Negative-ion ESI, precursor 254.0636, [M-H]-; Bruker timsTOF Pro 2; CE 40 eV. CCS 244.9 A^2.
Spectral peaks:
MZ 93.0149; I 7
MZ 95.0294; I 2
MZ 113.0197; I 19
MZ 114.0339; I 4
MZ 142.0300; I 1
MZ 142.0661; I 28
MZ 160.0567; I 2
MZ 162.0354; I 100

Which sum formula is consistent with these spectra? C12H11F2NO3
Molecular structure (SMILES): O=C(O)C1CCCN1C(=O)c1cccc(F)c1F
